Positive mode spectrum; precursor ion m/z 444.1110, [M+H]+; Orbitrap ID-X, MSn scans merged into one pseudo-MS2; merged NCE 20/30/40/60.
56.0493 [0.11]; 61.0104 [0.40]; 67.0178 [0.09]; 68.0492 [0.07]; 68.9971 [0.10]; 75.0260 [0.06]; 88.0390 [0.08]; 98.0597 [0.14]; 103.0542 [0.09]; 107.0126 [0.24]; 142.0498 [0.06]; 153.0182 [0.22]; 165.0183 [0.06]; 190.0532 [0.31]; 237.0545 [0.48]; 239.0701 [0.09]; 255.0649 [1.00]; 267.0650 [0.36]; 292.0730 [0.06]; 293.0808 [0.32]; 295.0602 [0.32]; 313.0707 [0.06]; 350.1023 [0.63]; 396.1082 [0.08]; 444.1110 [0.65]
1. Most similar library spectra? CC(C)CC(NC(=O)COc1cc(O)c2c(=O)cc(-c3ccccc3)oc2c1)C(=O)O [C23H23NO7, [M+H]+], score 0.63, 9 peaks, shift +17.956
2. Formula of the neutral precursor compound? C22H21NO7S
3. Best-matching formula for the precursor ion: C22H22NO7S+
4. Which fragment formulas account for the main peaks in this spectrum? 350.1023 C20H16NO5+, 295.0602 C17H11O5+, 267.0650 C16H11O4+, 255.0649 C15H11O4+, 237.0545 C15H9O3+, 190.0532 C7H12NO3S+, 153.0182 C7H5O4+, 61.0104 C2H5S+
5. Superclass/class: Phenylpropanoids and polyketides / Flavonoids
6. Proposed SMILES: CSCCC(NC(=O)COc1cc(O)c2c(=O)cc(-c3ccccc3)oc2c1)C(=O)O
